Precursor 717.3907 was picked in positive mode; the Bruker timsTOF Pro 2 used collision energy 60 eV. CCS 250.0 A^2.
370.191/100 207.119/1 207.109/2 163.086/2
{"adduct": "[2M+Na]+", "formula": "C19H26FN3O2", "rdbe": "8", "smiles": "CC(=O)NC1CCCN(C(=O)CN2CCCc3c(C)ccc(F)c32)C1"}
